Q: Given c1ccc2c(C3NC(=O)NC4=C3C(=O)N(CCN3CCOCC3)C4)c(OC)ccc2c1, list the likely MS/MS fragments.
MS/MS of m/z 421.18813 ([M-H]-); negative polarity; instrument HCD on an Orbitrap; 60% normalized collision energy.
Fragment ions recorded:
**Abundant [over 30%]** 263.11477
**Less abundant [5 to 30%]** 148.01478; 163.03834; 162.03050
**Low abundance [up to 5%]** 41.99807; 235.11989; 149.02277
